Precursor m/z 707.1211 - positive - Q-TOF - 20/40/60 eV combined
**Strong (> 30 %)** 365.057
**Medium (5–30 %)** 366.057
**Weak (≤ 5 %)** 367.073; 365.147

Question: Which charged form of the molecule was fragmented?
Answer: [2M+Na]+
Question: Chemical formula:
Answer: C17H14N2O4S
Question: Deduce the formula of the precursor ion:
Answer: C34H28N4NaO8S2+
